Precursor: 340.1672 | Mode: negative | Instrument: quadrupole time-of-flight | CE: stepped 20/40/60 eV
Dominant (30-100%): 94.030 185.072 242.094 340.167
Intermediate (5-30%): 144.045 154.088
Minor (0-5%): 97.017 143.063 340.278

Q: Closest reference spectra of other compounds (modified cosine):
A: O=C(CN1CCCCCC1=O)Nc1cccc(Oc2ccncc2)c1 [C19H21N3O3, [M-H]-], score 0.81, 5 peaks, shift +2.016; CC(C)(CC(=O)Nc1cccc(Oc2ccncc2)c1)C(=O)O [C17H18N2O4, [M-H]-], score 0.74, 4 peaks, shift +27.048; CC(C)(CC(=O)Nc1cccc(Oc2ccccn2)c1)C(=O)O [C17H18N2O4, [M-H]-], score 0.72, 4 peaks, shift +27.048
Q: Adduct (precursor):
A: [M-H]-
Q: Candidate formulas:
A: C14H26F3N3OS (-1.1 ppm), C19H23N3O3 (+1.6 ppm), C12H28N3O6P (+8.5 ppm); 42 CHNOPSFCl formulas within 10 ppm
Q: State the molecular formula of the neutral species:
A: C19H23N3O3
Q: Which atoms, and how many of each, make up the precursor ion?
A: C19H22N3O3-
Q: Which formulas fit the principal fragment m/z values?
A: 242.094 C13H12N3O2-; 185.072 C11H9N2O-; 154.088 C8H12NO2-; 94.030 C5H4NO-
Q: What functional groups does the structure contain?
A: amide; benzene ring; pyridine
Q: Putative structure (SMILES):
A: CC(C)(C)CC(=O)NCC(=O)Nc1cccc(Oc2ccncc2)c1
